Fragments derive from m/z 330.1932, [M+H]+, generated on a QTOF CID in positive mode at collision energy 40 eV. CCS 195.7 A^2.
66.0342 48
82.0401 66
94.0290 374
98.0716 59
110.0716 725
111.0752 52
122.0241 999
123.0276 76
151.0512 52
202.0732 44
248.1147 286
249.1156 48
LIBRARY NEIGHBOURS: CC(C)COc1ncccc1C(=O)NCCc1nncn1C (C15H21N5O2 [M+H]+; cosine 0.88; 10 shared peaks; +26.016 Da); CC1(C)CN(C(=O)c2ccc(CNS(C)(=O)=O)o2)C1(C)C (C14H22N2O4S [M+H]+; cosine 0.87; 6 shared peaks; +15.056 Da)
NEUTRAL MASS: 329.1852
FORMULA: C17H23N5O2
SMILES: CCn1cnnc1CNC(=O)c1ccnc(OC2CCCCC2)c1
